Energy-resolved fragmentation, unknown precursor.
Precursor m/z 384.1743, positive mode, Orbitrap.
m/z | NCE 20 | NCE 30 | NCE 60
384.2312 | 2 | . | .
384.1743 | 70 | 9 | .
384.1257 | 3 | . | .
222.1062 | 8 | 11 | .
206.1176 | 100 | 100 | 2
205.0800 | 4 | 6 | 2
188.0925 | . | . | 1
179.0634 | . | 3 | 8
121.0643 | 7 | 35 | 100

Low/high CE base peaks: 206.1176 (C12H16NO2+) / 121.0643 (C8H9O+).
Question: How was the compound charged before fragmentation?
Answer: [M+H]+
Question: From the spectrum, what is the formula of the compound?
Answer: C21H25N3O2S
Question: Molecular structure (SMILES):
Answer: c1ccsc1-c1c(C)nn(CCNC(=O)CCc2ccc(OC)cc2)c1C
